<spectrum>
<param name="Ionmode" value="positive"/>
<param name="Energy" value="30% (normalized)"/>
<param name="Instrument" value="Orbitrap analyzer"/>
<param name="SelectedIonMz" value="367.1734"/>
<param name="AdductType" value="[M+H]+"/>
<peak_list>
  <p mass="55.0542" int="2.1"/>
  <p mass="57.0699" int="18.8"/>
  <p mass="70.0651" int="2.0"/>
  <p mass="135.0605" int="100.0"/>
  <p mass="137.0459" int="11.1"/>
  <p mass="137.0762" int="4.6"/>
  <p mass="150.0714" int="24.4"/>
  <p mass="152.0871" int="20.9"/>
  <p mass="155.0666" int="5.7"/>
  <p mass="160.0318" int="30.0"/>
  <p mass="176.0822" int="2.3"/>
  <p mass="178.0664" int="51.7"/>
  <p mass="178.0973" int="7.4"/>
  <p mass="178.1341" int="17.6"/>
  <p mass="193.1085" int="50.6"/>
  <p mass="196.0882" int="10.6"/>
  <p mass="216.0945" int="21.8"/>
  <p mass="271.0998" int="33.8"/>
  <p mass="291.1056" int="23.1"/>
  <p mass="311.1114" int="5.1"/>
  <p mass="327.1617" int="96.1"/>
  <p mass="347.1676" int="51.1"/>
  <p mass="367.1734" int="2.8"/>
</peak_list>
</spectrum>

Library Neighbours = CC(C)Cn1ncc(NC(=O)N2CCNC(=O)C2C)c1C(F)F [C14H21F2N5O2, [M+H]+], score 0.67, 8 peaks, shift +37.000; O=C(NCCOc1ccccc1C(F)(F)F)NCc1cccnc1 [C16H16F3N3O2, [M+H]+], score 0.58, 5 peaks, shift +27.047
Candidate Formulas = C15H28ClFN4OS (+1.3 ppm), C21H20F2N4 (+1.4 ppm), C18H21F3N4O (-1.7 ppm), C15H27F5O2S (+2.5 ppm), C10H23ClN10O3 (+4.9 ppm); 34 CHNOPSFCl formulas within 5 ppm
Formula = C18H21F3N4O
Fragments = 347.1676 C18H21F2N4O+; 327.1617 C18H20FN4O+; 271.0998 C14H12FN4O+; 193.1085 C9H13N4O+; 178.0664 C10H9FNO+; 160.0318 C5H4F2N3O+; 150.0714 C9H9FN+; 135.0605 C9H8F+
Rdbe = 9
Smiles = CC(C)Cn1ncc(NC(=O)N2CCc3cc(F)ccc3C2)c1C(F)F
